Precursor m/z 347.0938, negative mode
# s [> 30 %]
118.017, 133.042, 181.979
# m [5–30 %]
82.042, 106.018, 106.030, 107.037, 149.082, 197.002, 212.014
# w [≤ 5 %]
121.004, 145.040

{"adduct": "[M-H]-", "candidate_formulas": "C14H16N6O3S (+1.8 ppm), C11H14F6N4O2 (-2.9 ppm), C13H26ClFO3S2 (+4.3 ppm), C11H18Cl2N8O (+8.7 ppm); 104 CHNOPSFCl formulas within 10 ppm", "formula": "C14H16N6O3S", "precursor_ion": "C14H15N6O3S-", "fragments": "197.002 C7H5N2O3S-, 133.042 C7H5N2O-, 82.042 C3H4N3-", "smiles": "Cc1nc2n(n1)CCCC2NS(=O)(=O)c1cnc2onc(C)c2c1", "instrument": "Bruker timsTOF Pro 2", "collision_energy": "40 eV", "ccs": "176.5"}
